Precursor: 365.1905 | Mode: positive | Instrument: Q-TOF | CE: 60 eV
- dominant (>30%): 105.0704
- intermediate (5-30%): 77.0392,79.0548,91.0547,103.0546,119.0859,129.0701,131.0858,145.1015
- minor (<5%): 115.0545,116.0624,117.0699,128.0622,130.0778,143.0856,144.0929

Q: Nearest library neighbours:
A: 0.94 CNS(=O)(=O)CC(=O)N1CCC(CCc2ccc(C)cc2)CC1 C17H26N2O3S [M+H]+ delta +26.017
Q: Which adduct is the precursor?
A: [M+H]+
Q: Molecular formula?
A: C19H28N2O3S
Q: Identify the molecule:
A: N-(1,1-dioxo-1lambda6-thiolan-3-yl)-4-[2-(4-methylphenyl)ethyl]piperidine-1-carboxamide
Q: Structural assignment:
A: S1(=O)(=O)CCC(NC(=O)N2CCC(CCc3ccc(C)cc3)CC2)C1
